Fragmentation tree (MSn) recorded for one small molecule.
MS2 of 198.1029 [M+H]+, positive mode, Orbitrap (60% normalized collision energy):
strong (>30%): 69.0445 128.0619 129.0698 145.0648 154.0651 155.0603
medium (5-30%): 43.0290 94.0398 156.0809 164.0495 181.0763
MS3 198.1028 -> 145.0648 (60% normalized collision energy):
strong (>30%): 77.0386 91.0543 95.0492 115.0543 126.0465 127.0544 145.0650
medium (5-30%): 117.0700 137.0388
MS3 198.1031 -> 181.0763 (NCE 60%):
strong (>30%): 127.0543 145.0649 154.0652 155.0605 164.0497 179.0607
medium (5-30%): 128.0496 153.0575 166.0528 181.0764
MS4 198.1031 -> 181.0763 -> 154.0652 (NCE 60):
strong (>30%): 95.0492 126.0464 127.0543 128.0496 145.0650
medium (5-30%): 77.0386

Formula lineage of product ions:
C12H12N3+ -(H3N)-> C12H9N2+ -(CHN)-> C11H8N+
{"formula": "C12H11N3", "smiles": "n1ccc(C=Cc2ccccc2)nc1N"}
